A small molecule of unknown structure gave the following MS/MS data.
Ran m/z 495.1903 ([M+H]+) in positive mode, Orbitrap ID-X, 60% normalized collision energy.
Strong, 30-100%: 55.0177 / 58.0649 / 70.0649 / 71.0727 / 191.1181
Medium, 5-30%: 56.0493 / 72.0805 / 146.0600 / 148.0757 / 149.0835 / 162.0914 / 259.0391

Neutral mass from [M+H]+: 495.1903 - 1.0073 = 494.1830 Da.
Only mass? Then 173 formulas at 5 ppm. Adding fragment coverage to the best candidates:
C24H27N6O4P -0.2 ppm, 100%
C25H27ClN6O3 -0.6 ppm, 100%
C23H23FN8O4 +0.8 ppm, 100%
The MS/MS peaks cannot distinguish C25H27ClN6O3 from C24H27N6O4P. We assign C25H27ClN6O3 (-0.6 ppm error, RDBE 15).
Taking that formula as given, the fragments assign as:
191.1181 C11H15N2O+, loss of C14H13ClN4O2
146.0600 C9H8NO+, loss of C16H20ClN5O2
72.0805 C4H10N+, loss of C21H18ClN5O3
71.0727 C4H9N+, loss of C21H19ClN5O3
70.0649 C4H8N+, loss of C21H20ClN5O3
58.0649 C3H8N+, loss of C22H20ClN5O3
55.0177 C3H3O+, loss of C22H25ClN6O2
Product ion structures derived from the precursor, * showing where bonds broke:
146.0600 *c1cccc(NC(=O)C=C)c1
55.0177 *C(=O)C=C
Record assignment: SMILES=C=CC(=O)Nc1cccc(Oc2nc(Nc3ccc(N4CCN(C)CC4)cc3OC)ncc2Cl)c1; formula=C25H27ClN6O3
What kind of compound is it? Organoheterocyclic compounds > Diazinanes > Piperazines
